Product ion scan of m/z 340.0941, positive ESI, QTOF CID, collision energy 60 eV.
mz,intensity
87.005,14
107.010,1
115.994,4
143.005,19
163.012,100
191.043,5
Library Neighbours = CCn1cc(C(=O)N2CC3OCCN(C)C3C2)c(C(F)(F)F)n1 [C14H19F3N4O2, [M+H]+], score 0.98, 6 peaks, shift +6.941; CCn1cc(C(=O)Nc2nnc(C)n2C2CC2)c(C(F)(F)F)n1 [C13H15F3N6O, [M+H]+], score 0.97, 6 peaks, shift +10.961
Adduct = [M+H]+
Candidate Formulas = C12H16F3N3O3S (+1.1 ppm), C7H20ClF2N7S2 (-2.9 ppm), C13H9F4N7 (+3.7 ppm), C10H16ClF2N7S (+7.0 ppm), C9H18Cl2F3N5O (+8.2 ppm); 84 CHNOPSFCl formulas within 10 ppm
Formula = C12H16F3N3O3S
Fragments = 191.043 C7H6F3N2O+; 163.012 C5H2F3N2O+; 143.005 C5HF2N2O+
Smiles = CCn1cc(C(=O)N(C)C2CCS(=O)(=O)C2)c(C(F)(F)F)n1
